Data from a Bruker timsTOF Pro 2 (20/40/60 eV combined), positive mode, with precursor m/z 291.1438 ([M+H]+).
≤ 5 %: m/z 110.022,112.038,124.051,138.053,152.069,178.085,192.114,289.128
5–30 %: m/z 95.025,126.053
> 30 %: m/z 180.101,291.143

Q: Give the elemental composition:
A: C12H17F3N4O
Q: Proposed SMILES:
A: O=C(NCC1CCN(CC(F)(F)F)CC1)c1cc[nH]n1
